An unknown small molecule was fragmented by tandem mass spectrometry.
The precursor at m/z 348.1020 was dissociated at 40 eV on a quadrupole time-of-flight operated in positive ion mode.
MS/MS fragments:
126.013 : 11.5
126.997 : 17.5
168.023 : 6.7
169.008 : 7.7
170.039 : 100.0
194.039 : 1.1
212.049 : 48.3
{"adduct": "[M+H]+", "formula": "C16H17N3O4S", "smiles": "COc1ccc2c(c1)OCCN(C(=O)c1csc(NC(C)=O)n1)C2"}
